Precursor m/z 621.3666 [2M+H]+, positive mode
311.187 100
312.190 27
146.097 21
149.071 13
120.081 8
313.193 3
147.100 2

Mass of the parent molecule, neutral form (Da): 310.1794
What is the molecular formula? C18H22N4O
Any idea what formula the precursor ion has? C36H45N8O2+
Compute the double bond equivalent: 10
Give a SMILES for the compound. O=C(c1[nH]nc2c1CCCC2)N1CCCC(c2ccncc2)C1
Which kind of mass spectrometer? Bruker timsTOF Pro 2
Which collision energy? stepped 20/40/60 eV
Collision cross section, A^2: 242.2
